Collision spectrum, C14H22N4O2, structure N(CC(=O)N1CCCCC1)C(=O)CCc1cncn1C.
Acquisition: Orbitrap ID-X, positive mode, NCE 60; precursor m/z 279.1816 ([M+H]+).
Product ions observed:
83.0601 (5, C4H7N2+), 84.0805 (6, C5H10N+), 86.0961 (39, C5H12N+), 95.0601 (100, C5H7N2+), 98.0962 (2, C6H12N+), 109.0758 (13, C6H9N2+), 110.0836 (5, C6H10N2+), 137.0708 (33, C7H9N2O+), 143.1178 (3, C7H15N2O+), 166.0976 (39, C8H12N3O+)
